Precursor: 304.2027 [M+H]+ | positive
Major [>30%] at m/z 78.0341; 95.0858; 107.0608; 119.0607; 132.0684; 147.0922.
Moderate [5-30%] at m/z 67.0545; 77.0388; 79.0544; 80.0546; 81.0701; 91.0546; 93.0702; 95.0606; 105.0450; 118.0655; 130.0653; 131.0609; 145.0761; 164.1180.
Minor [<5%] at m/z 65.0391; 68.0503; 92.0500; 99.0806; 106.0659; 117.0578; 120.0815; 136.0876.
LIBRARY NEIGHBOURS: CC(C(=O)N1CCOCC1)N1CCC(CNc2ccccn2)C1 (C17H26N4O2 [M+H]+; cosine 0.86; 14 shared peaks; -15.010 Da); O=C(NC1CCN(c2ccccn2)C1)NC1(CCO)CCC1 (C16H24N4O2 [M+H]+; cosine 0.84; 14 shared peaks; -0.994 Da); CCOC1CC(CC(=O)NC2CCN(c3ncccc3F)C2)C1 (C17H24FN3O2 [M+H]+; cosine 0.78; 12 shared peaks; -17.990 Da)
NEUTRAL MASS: 303.1947
FORMULA: C17H25N3O2
PRECURSOR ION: C17H26N3O2+
SMILES: O=C(CC1(O)CCCCC1)NC1CCN(c2ccccn2)C1
INSTRUMENT: Bruker timsTOF Pro 2
COLLISION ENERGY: 60 eV
CCS: 174.1
